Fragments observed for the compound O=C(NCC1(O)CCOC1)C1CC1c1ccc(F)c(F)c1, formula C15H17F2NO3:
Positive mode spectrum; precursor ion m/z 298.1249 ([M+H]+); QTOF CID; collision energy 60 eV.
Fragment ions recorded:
**intermediate (5–30 %)** 83.049, 123.024, 143.030, 153.052
**dominant (> 30 %)** 127.036, 133.045, 151.036, 163.036
CCS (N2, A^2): 171.6
